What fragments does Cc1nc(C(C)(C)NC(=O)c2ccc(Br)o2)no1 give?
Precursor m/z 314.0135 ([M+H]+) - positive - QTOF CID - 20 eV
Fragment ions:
83.061 17,
125.071 58,
172.924 52,
189.950 100,
229.982 51,
314.013 8
CCS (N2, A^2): 161.2
